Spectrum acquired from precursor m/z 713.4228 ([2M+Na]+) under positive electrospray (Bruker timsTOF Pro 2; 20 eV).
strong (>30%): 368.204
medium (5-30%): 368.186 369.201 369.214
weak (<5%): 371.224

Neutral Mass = 345.2165
Formula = C18H27N5O2
Rdbe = 8
